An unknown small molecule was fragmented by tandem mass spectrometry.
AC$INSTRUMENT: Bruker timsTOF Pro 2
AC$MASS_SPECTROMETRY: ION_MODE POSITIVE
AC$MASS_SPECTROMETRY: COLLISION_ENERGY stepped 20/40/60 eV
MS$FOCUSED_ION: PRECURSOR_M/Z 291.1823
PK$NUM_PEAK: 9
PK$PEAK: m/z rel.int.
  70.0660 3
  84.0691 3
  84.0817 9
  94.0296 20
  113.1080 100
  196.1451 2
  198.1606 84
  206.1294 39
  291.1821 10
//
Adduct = [M+H]+
Formula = C15H22N4O2
Groups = amide; tertiary amine; piperazine
Smiles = CC(C(=O)NC1CC1)N1CCN(C(=O)c2ccc[nH]2)CC1
